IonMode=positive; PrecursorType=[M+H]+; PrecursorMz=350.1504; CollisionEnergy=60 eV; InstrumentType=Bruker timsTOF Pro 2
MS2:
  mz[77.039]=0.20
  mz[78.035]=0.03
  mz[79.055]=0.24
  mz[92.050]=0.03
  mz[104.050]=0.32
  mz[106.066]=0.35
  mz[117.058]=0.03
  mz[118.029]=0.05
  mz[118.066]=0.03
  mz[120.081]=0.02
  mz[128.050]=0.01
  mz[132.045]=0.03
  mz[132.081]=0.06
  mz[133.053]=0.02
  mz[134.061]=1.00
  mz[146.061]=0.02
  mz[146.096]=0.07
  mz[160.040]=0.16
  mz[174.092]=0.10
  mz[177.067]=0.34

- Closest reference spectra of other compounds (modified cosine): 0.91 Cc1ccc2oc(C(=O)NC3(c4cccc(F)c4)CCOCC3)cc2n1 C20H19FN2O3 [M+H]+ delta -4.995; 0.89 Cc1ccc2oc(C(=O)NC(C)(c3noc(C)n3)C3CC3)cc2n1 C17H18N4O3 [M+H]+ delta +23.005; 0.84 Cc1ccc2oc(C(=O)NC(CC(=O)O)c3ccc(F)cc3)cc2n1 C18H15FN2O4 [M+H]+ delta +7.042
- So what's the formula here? C20H19N3O3
- Which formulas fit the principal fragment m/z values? 177.067 C9H9N2O2+; 134.061 C8H8NO+; 106.066 C7H8N+
- Any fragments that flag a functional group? 77.039 = phenyl
- Can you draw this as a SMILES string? Cc1ccc2oc(C(=O)NC(C)c3ccc4c(c3)CCC(=O)N4)cc2n1
